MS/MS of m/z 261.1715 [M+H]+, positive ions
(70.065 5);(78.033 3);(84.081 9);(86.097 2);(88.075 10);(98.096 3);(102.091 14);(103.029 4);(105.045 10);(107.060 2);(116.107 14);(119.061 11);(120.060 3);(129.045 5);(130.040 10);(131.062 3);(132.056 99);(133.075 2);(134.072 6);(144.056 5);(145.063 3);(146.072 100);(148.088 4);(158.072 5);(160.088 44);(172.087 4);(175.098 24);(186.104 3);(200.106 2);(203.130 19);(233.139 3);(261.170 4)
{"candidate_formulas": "C14H20N4O (+2.0 ppm), C14H28S2 (+3.8 ppm), C13H25ClN2O (-5.1 ppm), C13H24O5 (+7.1 ppm); 8 CHNOPSFCl formulas within 10 ppm", "formula": "C14H20N4O", "fragments": "203.130 C11H15N4+, 175.098 C9H11N4+, 160.088 C9H10N3+, 146.072 C8H8N3+, 132.056 C7H6N3+, 119.061 C7H7N2+, 116.107 C6H14NO+, 102.091 C5H12NO+", "smiles": "CC(CO)N1CCCN(c2cnccc2C#N)CC1", "instrument": "Bruker timsTOF Pro 2", "collision_energy": "40 eV", "ccs": "155.8"}
